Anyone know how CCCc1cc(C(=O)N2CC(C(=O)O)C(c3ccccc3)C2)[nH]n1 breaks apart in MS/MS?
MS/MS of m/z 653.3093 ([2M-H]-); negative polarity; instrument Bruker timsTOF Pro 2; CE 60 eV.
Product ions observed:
INTENSE (>30%)	152.0825 [C7H10N3O-]
MODERATE (5-30%)	117.0699 [C9H9-], 164.0813 [C8H10N3O-]
FAINT (<5%)	115.0557 [C9H7-], 134.0736 [C7H8N3-]
Collision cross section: 259.4
